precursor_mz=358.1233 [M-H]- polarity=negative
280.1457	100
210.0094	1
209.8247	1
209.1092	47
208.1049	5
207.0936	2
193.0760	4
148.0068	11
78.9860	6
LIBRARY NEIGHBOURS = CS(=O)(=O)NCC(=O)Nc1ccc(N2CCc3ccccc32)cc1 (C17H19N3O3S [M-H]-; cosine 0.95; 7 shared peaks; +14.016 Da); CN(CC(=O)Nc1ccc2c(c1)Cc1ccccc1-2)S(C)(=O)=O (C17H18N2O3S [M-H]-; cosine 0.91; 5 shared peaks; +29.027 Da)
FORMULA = C18H21N3O3S
SMILES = CC(NS(C)(=O)=O)C(=O)Nc1ccc(N2CCc3ccccc32)cc1
INSTRUMENT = Bruker timsTOF Pro 2
COLLISION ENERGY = 40 eV
CCS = 203.7
